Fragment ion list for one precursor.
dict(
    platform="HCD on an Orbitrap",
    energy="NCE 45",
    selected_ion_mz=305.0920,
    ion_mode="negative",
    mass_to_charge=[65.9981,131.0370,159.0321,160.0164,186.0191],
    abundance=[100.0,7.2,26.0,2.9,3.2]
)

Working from [M-H]-: M = 305.0920 + 1.0073 = 306.0993 Da.
5 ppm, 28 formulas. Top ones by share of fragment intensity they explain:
C8H12F2N8O3 -2.5 ppm, 100%
C18H14N2O3 -3.8 ppm, 100%
C9H16FN6O3P -4.2 ppm, 100%
Coverage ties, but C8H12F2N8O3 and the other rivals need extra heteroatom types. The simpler C18H14N2O3 is right (-3.8 ppm; RDBE 13).
Candidate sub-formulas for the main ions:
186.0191 C10H4NO3-, loss of C8H9N
159.0321 C9H5NO2-, loss of C9H8NO
131.0370 C8H5NO-, loss of C10H8NO2
Suggested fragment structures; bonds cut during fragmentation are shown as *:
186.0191 *C(=O)C(C#N)=Cc1ccc(O)c(O)c1
159.0321 *C(C#N)=Cc1ccc(O)c(O)c1
Identified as Tyrphostin AG 528 (C18H14N2O3); SMILES: C(C#N)(=Cc1ccc(O)c(O)c1)C(=O)N1CCc2ccccc21
Be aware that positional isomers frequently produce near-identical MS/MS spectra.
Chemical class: Cinnamic acids and derivatives / Hydroxycinnamic acids and derivatives
